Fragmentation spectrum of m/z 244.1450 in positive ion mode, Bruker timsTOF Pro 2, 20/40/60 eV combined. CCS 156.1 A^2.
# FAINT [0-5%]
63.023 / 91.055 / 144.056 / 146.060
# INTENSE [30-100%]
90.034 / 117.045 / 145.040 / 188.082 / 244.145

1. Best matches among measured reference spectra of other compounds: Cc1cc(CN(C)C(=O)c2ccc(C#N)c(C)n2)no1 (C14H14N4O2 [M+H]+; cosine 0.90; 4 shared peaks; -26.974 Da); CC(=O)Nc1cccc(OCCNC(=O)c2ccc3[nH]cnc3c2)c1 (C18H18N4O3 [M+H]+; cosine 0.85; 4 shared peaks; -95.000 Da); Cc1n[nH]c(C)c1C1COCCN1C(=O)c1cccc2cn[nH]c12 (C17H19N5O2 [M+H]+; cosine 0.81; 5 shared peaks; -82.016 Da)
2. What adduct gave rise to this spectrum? [M+H-H2O]+
3. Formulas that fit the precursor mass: C14H19N3O2 (+2.1 ppm), C11H20FN3O3 (-2.2 ppm), C12H24NO3P (-4.2 ppm), C9H20ClN7 (+5.4 ppm); 8 CHNOPSFCl formulas within 10 ppm
4. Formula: C14H19N3O2
5. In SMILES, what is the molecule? CN(C)CC1CN(c2nc3ccccc3o2)CCO1
